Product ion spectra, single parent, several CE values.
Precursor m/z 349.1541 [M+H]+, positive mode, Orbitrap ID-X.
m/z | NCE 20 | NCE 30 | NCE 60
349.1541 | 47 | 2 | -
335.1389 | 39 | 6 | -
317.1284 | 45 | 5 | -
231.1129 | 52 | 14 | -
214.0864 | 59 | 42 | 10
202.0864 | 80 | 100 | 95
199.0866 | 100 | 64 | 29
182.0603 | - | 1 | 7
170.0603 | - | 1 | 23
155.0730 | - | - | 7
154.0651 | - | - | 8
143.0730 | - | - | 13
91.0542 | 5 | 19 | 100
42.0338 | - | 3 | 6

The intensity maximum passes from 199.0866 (C12H11N2O+) at low energy to 91.0542 (C7H7+) at high energy.
Formula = C21H20N2O3
Smiles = COC(=O)c1ccc2[nH]c3c(c2c1)CCN(C(=O)Cc1ccccc1)C3
